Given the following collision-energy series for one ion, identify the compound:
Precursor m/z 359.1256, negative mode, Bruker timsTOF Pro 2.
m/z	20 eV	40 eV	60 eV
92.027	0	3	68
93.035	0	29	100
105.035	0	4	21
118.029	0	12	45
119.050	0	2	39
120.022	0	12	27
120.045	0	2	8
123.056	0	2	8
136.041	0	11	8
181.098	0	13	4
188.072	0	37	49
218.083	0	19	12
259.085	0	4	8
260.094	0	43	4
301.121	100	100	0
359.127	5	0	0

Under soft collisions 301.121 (C16H17N2O4-) leads; under hard collisions 93.035 (C6H5O-) leads.
1. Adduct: [M-H]-
2. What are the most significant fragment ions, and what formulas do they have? 301.121 C16H17N2O4-; 260.094 C14H14NO4-; 218.083 C12H12NO3-; 188.072 C11H10NO2-; 181.098 C9H13N2O2-; 136.041 C7H6NO2-; 120.022 C7H4O2-; 119.050 C8H7O-
3. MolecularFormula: C18H20N2O6
4. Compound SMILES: Cc1cc(C2(NC(=O)c3ccc(OCC(=O)O)cc3)CCOCC2)on1
